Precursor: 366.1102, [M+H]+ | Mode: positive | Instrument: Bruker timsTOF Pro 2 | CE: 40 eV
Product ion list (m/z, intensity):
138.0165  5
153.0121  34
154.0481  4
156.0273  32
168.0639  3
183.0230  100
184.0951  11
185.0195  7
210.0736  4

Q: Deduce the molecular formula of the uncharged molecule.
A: C14H18F3N3O3S
Q: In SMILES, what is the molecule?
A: CC1(C)CN(C(=O)Nc2nc3c(s2)COCC3)CC(C(F)(F)F)O1
